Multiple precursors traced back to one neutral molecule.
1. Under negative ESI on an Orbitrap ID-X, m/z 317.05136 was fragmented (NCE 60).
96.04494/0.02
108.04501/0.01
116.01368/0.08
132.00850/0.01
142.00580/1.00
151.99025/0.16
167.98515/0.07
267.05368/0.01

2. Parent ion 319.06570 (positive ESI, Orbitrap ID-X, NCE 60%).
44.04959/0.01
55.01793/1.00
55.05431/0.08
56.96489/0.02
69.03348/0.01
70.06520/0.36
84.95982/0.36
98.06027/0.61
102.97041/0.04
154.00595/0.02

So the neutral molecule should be 318.0586 from 317.05136 as [M-H]-, 318.0584 from 319.06570 as [M+H]+.
1. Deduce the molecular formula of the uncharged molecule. C13H13ClF2N2O3
2. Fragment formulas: from the [M+H]+ precursor, 98.06027 C5H8NO+; 70.06520 C4H8N+; 55.05431 C4H7+; 55.01793 C3H3O+
3. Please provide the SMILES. O=C1CCCC(C(=O)Nc2ccc(Cl)cc2OC(F)F)N1
